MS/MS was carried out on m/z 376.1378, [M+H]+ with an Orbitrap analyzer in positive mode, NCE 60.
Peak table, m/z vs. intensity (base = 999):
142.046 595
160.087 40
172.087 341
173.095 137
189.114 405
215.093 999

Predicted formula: C18H16F3N5O. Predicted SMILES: Cn1nc(-c2cccnc2)cc1CNC(=O)Nc1ccc(C(F)(F)F)cc1.
